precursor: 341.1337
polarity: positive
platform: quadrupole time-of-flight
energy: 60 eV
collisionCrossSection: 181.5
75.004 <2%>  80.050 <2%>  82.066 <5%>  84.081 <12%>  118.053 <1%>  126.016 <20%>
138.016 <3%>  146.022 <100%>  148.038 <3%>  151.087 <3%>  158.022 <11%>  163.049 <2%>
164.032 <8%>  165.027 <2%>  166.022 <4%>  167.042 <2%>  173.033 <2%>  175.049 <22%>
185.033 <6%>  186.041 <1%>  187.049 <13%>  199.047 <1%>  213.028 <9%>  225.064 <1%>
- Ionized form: [M+H]+
- Best-fit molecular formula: C14H15F3N6O
- Proposed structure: NC1CCCN(C(=O)c2cn(-c3ccc(C(F)(F)F)cn3)nn2)C1
